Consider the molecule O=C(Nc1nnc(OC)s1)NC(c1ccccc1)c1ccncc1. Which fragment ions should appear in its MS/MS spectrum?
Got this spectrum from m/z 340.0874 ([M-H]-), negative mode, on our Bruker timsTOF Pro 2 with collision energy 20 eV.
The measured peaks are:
strong (>30%): 130.008 [C3H4N3OS-]
medium (5-30%): 97.982 [C2N3S-] 209.072 [C13H9N2O-] 251.094 276.090 308.062 [C15H10N5OS-] 340.088 [C16H14N5O2S-]
weak (<5%): 66.010 114.984 115.992 [C2H2N3OS-] 325.064 [C15H11N5O2S-]
Collision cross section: 187.5
